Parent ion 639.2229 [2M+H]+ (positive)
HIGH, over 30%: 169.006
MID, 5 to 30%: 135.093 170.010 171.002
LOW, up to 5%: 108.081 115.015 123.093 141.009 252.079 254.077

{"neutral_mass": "319.1088", "formula": "C16H18ClN3O2", "precursor_ion": "C32H37Cl2N6O4+", "smiles": "COc1cc(C(=O)N2CCCCC2c2cn[nH]c2)ccc1Cl", "instrument": "Bruker timsTOF Pro 2", "collision_energy": "60 eV", "ccs": "244.4"}
